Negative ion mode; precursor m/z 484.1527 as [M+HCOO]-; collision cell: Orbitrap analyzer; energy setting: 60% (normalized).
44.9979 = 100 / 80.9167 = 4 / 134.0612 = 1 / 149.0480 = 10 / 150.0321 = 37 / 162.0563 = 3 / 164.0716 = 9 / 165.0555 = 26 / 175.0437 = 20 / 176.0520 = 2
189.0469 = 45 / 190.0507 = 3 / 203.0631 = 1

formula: C23H22FN3O5
precursor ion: C24H23FN3O7-
fragments: 189.0469 C10H6FN2O-, 165.0555 C9H9O3-, 149.0480 C8H7NO2-
smiles: COc1cc(C(C)=O)ccc1OCC(=O)NCCn1nc(-c2ccc(F)cc2)ccc1=O
